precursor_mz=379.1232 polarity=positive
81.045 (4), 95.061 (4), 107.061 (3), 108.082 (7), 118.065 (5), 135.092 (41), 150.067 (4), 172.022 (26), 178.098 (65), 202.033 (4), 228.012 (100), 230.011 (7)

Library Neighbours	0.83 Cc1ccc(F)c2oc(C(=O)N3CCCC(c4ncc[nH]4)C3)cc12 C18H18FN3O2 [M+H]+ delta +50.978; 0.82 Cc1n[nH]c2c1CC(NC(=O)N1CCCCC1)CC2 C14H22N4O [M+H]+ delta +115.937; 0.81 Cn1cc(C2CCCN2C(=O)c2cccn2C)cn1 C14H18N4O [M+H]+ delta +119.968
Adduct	[M+H]+
Candidate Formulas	C16H21ClF2N2O4 (+0.3 ppm), C9H21ClF2N8O2S (-1.5 ppm), C20H18N4O2S (+2.3 ppm), C17H17ClF2N6 (-3.2 ppm); 144 CHNOPSFCl formulas within 10 ppm
Formula	C20H18N4O2S
Fragments	228.012 C12H6NO2S+; 178.098 C9H12N3O+; 135.092 C8H11N2+
Groups	amide; benzene ring; piperidine; furan; imidazole; thiazole
Smiles	O=C(c1ccc(-c2nc3ccccc3s2)o1)N1CCC(c2c[nH]cn2)CC1
Instrument	Bruker timsTOF Pro 2
Collision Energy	40 eV
Ccs	184.8
